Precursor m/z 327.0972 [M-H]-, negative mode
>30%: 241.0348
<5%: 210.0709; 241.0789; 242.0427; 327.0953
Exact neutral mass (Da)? 328.1046
Molecular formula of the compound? C18H17FN2OS
Does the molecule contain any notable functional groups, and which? amide; thioether; benzene ring; indole; aryl fluoride
Write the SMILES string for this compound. CC(=O)NCCSc1c(-c2ccc(F)cc2)[nH]c2ccccc12
So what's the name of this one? N-[2-[[2-(4-fluorophenyl)-1H-indol-3-yl]sulfanyl]ethyl]acetamide
MS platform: Orbitrap ID-X
Which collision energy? NCE 30
